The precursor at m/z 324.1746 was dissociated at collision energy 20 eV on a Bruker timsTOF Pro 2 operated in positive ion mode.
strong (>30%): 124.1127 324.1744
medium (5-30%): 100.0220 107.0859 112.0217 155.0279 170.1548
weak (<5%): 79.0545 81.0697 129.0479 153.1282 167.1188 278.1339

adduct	[M+H]+
candidate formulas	C16H25N3O2S (+1.8 ppm), C13H23F6NO (-3.3 ppm), C11H26ClN7S (+4.4 ppm); 27 CHNOPSFCl formulas within 10 ppm
formula	C16H25N3O2S
fragments	170.1548 C10H20NO+; 155.0279 C6H7N2OS+; 124.1127 C8H14N+; 107.0859 C8H11+; 100.0220 C4H6NS+
name	3-{3-ethoxyspiro[3.4]octan-1-yl}-1-[(4-methyl-1,3-thiazol-5-yl)methyl]urea
smiles	CCOC1CC(NC(=O)NCc2scnc2C)C12CCCC2
